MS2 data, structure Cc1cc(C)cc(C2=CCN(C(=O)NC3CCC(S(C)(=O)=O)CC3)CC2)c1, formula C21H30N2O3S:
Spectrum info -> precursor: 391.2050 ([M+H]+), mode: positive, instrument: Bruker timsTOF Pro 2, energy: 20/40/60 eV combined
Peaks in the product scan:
high (> 30 %): 156.0940 [C12H12+] / 157.1016 [C12H13+] / 171.1176 [C13H15+] / 214.1235 [C14H16NO+] / 391.2055 [C21H31N2O3S+] | mid (5–30 %): 141.0707 [C11H9+] / 142.0784 [C11H10+] / 143.0857 [C11H11+] / 145.1018 [C11H13+] / 159.1176 [C12H15+] / 178.0902 [C7H16NO2S+] / 185.0970 [C13H13O+] / 186.1288 [C13H16N+] / 188.1440 [C13H18N+] / 233.0967 | low (≤ 5 %): 81.0712 [C6H9+] / 119.0864 / 128.0629 [C10H8+] / 129.0703 [C10H9+] / 155.0860 [C12H11+]
CCS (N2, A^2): 207.0
